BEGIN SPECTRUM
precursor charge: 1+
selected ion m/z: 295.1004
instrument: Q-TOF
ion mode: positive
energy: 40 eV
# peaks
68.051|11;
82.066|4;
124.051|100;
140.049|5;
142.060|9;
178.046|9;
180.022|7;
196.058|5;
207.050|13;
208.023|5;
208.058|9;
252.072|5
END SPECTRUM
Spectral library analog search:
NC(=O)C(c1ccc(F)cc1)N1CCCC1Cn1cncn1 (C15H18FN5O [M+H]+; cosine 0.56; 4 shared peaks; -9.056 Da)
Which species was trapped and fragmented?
[M+H]+
Formula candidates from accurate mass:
C8H18N6O2S2 (-0.5 ppm), C13H12F2N4O2 (+1.0 ppm), C7H18Cl2F2N6 (-2.3 ppm), C13H20F2OS2 (+2.6 ppm); 40 CHNOPSFCl formulas within 10 ppm
Deduce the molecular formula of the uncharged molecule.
C13H12F2N4O2
Formula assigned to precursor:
C13H13F2N4O2+
Major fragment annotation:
207.050 C9H5F2N4+
Propose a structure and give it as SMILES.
Cc1c(C(=O)N2CCOc3c2ccc(F)c3F)nnn1C
